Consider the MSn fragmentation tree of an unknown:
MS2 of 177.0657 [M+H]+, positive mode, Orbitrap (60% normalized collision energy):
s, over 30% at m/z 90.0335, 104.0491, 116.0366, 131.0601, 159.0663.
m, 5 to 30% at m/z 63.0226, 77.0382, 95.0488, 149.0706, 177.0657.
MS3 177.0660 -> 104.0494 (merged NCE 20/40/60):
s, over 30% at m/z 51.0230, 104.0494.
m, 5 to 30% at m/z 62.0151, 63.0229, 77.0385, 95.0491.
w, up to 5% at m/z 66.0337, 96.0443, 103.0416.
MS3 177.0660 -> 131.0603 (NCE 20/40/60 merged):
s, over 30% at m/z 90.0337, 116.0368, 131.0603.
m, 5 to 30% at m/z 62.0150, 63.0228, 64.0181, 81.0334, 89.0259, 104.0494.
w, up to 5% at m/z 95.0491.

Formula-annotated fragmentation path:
C9H9N2O2+ -(CH2O2)-> C8H7N2+
{"formula": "C9H8N2O2", "smiles": "c1nc2c(C(=O)O)cccc2n1C"}
